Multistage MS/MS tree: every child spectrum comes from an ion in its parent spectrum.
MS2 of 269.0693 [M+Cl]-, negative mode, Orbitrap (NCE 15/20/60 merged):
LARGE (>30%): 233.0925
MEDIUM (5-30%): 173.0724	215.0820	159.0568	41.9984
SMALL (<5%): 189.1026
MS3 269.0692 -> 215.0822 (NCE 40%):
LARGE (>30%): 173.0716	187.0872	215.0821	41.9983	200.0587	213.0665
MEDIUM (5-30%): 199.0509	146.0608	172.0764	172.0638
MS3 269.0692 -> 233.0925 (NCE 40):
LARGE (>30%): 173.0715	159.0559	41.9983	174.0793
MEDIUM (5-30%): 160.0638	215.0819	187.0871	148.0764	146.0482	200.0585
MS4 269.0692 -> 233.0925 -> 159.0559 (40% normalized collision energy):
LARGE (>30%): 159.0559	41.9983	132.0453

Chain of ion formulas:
C12H14ClN2O3- -(ClH3O)-> C12H11N2O2-
C12H14ClN2O3- -(ClH)-> C12H13N2O3- -(C3H6O2)-> C9H7N2O-
Formula: C12H14N2O3
Smiles: n1oc2nc(C)c(CCC(=O)O)c(C)c2c1C
